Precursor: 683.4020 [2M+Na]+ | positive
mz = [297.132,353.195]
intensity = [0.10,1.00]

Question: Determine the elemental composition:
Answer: C18H26N4O2
Question: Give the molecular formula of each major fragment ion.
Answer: 353.195 C18H26N4NaO2+, 297.132 C14H18N4NaO2+
Question: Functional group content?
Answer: amide, benzene ring
Question: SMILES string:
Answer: CCC(CNC(=O)c1cn(C(C)(C)C)nn1)Oc1cccc(C)c1
Question: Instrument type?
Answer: Bruker timsTOF Pro 2
Question: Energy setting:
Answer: 40 eV
Question: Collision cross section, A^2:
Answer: 275.8
